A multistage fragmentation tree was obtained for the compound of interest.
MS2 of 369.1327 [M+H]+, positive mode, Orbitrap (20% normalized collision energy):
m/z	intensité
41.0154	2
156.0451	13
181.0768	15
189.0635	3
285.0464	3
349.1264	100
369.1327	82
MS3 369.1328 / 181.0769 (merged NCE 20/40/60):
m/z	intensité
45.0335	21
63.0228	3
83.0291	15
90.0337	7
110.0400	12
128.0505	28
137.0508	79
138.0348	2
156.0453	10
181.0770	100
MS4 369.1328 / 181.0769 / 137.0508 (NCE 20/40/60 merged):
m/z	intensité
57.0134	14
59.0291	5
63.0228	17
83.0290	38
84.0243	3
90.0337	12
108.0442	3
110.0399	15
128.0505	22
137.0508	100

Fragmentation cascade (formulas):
C17H17F4N4O+, minus C8H7F3N2 gives C9H10FN2O+, minus C2H4O gives C7H6FN2+
{"formula": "C17H16F4N4O", "smiles": "Cc1cnc(C(=O)N2CCN(c3ccc(C(F)(F)F)cn3)CC2)c(F)c1"}
